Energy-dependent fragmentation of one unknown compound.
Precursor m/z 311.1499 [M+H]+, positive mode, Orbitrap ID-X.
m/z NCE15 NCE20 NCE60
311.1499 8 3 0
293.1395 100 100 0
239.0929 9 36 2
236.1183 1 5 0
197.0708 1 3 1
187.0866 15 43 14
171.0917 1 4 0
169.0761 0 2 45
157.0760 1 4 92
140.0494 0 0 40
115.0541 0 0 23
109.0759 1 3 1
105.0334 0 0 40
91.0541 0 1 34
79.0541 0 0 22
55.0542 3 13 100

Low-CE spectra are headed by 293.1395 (C17H17N4O+); high-CE spectra are headed by 55.0542 (C4H7+).
Question: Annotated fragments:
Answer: 293.1395 C17H17N4O+, 239.0929 C13H11N4O+, 187.0866 C11H11N2O+, 169.0761 C11H9N2+, 157.0760 C10H9N2+, 140.0494 C10H6N+, 105.0334 C7H5O+, 91.0541 C7H7+
Question: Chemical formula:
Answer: C17H18N4O2
Question: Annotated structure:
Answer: OC(c1ccccc1)c1cnn(Cc2nc(CC3CC3)no2)c1
